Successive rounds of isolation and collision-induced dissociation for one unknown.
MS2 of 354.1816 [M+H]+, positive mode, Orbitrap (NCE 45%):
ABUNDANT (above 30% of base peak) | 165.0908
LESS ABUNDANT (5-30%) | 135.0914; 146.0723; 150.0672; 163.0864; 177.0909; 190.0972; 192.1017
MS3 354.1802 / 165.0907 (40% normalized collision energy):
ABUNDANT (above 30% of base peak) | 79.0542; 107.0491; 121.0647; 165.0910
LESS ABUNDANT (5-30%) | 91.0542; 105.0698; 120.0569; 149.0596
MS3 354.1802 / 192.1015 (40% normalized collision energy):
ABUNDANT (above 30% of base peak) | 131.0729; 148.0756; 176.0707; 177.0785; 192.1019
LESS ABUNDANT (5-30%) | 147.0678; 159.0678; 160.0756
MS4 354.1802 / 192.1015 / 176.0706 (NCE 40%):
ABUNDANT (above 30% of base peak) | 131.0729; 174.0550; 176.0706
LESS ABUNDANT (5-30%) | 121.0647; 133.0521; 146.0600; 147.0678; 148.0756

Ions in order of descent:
C20H24N3O3+, minus C10H11N3O gives C10H13O2+
C20H24N3O3+, minus C9H10N2O gives C11H14NO2+, minus CH4 gives C10H10NO2+
Molecular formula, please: C20H23N3O3. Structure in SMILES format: COc1cc2c(cc1OC)CN(C(=O)c1cc3c(nn1)CCCC3)CC2.
